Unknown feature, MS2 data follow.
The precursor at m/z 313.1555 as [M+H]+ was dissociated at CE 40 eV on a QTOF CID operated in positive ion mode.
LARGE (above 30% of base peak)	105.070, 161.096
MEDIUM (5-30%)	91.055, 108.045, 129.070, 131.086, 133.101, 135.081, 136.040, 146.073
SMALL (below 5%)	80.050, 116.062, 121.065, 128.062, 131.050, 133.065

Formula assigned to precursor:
C18H21N2O3+
Annotated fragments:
161.096 C11H13O+, 146.073 C10H10O+, 105.070 C8H9+
List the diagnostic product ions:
121.065 = methoxybenzyl, 91.055 = benzyl/tropylium
Elemental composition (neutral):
C18H20N2O3
Substructure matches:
amide; methoxy; benzene ring
Any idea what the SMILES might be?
COc1ccc2c(c1)CCCN(C(=O)c1ncoc1C1CC1)C2
